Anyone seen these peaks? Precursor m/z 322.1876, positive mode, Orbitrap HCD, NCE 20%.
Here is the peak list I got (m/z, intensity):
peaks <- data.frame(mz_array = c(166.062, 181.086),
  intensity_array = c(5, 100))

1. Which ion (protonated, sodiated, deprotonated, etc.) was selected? [M+H]+
2. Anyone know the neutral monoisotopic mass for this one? 321.1801
3. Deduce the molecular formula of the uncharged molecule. C15H23N5O3
4. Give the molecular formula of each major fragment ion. 181.086 C10H13O3+, 166.062 C9H10O3+
5. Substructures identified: methoxy, benzene ring
6. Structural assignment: CCCCn1nnnc1NCc1ccc(OC)c(OC)c1OC
